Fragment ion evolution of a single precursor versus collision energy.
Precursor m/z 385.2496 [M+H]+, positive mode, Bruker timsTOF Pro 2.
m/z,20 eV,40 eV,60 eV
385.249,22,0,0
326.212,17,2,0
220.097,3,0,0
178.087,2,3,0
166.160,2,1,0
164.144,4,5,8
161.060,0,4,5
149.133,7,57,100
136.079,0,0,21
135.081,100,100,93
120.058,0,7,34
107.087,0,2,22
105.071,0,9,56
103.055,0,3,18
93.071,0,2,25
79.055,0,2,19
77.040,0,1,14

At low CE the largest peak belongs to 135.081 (C9H11O+); by high CE, 149.133 (C11H17+) is largest.
FRAGMENTS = 326.212 C21H28NO2+; 149.133 C11H17+; 136.079 C8H10NO+; 135.081 C9H11O+; 120.058 C8H8O+; 107.087 C8H11+; 105.071 C8H9+; 103.055 C8H7+
FORMULA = C23H32N2O3
SMILES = COc1ccc(C(CC(=O)NCC23CC4CC(CC(C4)C2)C3)NC(C)=O)cc1
